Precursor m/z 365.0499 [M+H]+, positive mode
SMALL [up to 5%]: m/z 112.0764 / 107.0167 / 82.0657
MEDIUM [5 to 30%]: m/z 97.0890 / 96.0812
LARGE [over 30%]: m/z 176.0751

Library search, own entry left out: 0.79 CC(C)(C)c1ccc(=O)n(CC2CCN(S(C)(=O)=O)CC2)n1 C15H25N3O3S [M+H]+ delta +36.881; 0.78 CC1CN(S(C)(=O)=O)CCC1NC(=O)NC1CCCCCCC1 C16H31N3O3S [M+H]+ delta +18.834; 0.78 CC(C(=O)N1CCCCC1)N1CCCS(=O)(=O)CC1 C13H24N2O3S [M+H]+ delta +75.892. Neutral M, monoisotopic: 364.0415. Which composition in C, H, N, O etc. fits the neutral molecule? C14H18Cl2N2O3S. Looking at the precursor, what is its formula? C14H19Cl2N2O3S+. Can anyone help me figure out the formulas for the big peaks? 176.0751 C7H14NO2S+, 97.0890 C6H11N+, 96.0812 C6H10N+. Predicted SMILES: CS(=O)(=O)CCN1CCCC1C(=O)Nc1cc(Cl)cc(Cl)c1. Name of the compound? N-(3,5-dichlorophenyl)-1-(2-methanesulfonylethyl)pyrrolidine-2-carboxamide. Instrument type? Bruker timsTOF Pro 2. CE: 40 eV. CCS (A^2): 187.1.
